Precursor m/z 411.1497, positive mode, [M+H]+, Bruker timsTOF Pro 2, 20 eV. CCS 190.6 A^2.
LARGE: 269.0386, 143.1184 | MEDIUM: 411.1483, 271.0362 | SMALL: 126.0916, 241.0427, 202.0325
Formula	C21H22N4O3S
Precursor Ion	C21H23N4O3S+
Fragments	269.0386 C14H9N2O2S+; 143.1184 C7H15N2O+
Smiles	O=C(COc1ncnc2scc(-c3ccccc3)c12)NCCCN1CCCC1=O
